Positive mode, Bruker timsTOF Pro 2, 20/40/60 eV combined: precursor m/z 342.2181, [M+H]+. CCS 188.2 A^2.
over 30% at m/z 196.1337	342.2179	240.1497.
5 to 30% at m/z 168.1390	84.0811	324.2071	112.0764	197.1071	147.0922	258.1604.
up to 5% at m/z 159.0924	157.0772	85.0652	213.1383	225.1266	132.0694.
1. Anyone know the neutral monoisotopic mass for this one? 341.2103
2. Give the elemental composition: C20H27N3O2
3. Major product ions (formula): 240.1497 C15H18N3+, 196.1337 C11H18NO2+, 168.1390 C10H18NO+
4. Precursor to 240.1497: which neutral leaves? C5H10O2
5. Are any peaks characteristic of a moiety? 84.0811 = tetrahydropyridinium (piperidine type)
6. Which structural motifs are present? amide; benzene ring; indole; piperidine
7. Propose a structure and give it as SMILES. Cn1ccc2ccc(NC(=O)C3CCCN(C(=O)C(C)(C)C)C3)cc21
